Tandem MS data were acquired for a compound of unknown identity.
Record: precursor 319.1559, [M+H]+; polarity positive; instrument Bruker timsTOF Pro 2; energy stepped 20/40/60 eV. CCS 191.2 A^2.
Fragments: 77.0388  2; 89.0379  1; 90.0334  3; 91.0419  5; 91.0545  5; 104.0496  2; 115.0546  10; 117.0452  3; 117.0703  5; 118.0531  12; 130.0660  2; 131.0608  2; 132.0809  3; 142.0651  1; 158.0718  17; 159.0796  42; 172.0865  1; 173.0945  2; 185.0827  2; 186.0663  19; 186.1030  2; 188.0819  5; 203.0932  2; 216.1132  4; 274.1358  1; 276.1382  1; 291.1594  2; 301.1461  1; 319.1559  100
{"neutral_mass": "318.1481", "precursor_ion": "C19H19N4O+", "fragments": "188.0819 C10H10N3O+, 186.0663 C10H8N3O+, 158.0718 C9H8N3+, 117.0703 C9H9+, 115.0546 C9H7+, 91.0545 C7H7+, 91.0419 C6H5N+", "diagnostic_ions": "77.0388 = phenyl", "formula": "C19H18N4O", "rdbe": "13", "groups": "amide, benzene ring", "smiles": "Cc1nnc(-c2ccc(C(=O)NC3(c4ccccc4)CC3)cc2)[nH]1"}
